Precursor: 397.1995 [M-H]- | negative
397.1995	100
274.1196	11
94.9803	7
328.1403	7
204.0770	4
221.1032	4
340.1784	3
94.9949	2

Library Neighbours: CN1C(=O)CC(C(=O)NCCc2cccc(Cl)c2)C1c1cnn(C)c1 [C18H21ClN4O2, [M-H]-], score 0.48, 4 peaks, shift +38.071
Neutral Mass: 398.2066
Formula: C20H26N6O3
Fragments: 274.1196 C14H16N3O3-; 221.1032 C10H13N4O2-; 204.0770 C10H10N3O2-
Rdbe: 11
Smiles: CN1C(=O)CC(C(=O)NCc2cccnc2N2CCOCC2)C1c1nccn1C
Instrument: Orbitrap ID-X
Collision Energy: NCE 20
